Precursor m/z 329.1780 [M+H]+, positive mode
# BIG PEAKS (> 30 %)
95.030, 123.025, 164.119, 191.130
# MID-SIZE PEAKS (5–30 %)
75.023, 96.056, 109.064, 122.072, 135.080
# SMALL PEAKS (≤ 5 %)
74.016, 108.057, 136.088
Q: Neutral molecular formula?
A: C18H21FN4O
Q: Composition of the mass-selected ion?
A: C18H22FN4O+
Q: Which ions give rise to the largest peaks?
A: 123.025 C7H4FO+; 95.030 C6H4F+; 75.023 C6H3+
Q: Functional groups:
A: amide; benzene ring; aryl fluoride
Q: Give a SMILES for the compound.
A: c1(C(=O)N2CCn3c(C4CCCC4)nnc3C2C)ccccc1F
Q: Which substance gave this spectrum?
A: 3-cyclopentyl-7-(2-fluorobenzoyl)-8-methyl-5H,6H,7H,8H-[1,2,4]triazolo[4,3-a]pyrazine
Q: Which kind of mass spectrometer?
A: Bruker timsTOF Pro 2
Q: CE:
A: 60 eV
Q: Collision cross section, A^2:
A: 179.2
